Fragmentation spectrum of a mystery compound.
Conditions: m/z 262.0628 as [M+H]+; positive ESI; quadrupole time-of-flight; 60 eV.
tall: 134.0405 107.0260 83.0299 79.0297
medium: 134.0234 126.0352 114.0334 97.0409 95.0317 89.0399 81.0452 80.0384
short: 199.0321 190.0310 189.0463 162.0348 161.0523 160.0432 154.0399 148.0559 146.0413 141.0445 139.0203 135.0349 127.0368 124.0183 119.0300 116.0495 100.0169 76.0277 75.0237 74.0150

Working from [M+H]+: M = 262.0628 - 1.0073 = 261.0555 Da.
10 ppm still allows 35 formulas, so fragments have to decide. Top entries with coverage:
C12H8FN3O3 +2.1 ppm, 85%
C9H9F2N3O4 -2.3 ppm, 85%
C10H13FNO4P -4.2 ppm, 58%
C7H9ClFN7O +5.4 ppm, 75%
C7H8F5N3O2 +7.1 ppm, 58%
No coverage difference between C12H8FN3O3 and C9H9F2N3O4 was observed; formula = C12H8FN3O3 (+2.1 ppm, RDBE 10).
Major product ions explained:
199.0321 C11H4FN2O+, loss of CH5NO2
134.0234 C7H4NO2+, loss of C5H5FN2O
126.0352 C6H5FNO+, loss of C6H4N2O2
95.0317 C6H4F+, loss of C6H5N3O3
81.0452 C4H5N2+, loss of C8H4FNO3
The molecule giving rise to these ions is O=C(Nc1ccc(F)c(C(=O)O)c1)c1cncnc1 (C12H8FN3O3).
